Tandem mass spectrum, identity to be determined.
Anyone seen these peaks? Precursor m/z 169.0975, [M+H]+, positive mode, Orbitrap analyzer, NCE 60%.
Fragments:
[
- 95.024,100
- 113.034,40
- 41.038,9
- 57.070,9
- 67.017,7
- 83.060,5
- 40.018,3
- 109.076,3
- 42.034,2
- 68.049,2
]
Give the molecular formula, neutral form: C8H12N2O2. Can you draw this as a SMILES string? CCC(C)n1ccc(C(=O)O)n1.
